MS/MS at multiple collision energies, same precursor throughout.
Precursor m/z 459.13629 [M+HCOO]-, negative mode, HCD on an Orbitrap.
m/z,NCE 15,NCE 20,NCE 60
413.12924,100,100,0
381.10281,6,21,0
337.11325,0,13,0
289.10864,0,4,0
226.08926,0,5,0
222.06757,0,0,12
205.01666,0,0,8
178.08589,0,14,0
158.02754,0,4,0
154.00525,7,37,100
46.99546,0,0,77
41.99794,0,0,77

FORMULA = C19H27ClN2O4S
SMILES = COC(=O)C(CCSC)NC(=O)C(CC(C)C)NC(=O)c1ccc(Cl)cc1
